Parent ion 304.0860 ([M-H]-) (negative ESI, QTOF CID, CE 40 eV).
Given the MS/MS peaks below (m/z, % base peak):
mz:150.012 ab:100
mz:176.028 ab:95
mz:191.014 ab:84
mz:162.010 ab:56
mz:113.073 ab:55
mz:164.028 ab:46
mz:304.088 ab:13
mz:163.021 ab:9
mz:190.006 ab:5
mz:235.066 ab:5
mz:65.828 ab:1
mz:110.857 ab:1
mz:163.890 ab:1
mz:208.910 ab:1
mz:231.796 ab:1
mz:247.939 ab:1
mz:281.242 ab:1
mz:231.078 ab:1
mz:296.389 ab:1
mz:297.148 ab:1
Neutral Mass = 305.0931
Fragments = 235.066 C12H12ClN2O-; 190.006 C10H5ClNO-; 176.028 C10H7ClN-; 164.028 C9H7ClN-; 162.010 C9H5ClN-; 150.012 C8H5ClN-; 113.073 C5H9N2O-
Formula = C15H16ClN3O2
Rdbe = 9
Groups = amide; lactam; benzene ring; indole; aryl chloride
Smiles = CCN1CN(C(=O)Cc2c[nH]c3ccc(Cl)cc23)CC1=O
